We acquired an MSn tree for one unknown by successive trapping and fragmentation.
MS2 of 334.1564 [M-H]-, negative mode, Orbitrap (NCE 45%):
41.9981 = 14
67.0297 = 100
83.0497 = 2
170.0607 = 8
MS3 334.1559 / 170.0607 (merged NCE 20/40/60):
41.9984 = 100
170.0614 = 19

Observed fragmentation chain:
C20H20N3O2-, minus C9H12N2O gives C11H8NO-
Assigned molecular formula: C20H21N3O2. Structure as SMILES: O=C(NC1CC(Cn2ccnc2)CC1O)c1ccc2ccccc2c1.
